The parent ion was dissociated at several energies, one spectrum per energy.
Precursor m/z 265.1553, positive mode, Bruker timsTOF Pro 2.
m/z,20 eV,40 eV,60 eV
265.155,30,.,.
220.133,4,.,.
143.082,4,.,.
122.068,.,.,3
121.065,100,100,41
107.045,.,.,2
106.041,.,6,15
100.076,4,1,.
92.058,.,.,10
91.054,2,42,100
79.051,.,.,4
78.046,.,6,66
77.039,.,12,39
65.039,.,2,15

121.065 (C8H9O+) rules the low-energy spectrum, and 91.054 (C7H7+) rules the high-energy one.
Q: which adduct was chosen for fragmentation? [M+H]+
Annotated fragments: 121.065 C8H9O+; 106.041 C7H6O+; 91.054 C7H7+; 78.046 C6H6+; 77.039 C6H5+; 65.039 C5H5+
Anyone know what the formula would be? C14H20N2O3
What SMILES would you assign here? COc1cccc(CN2CC(C)OC(C(N)=O)C2)c1
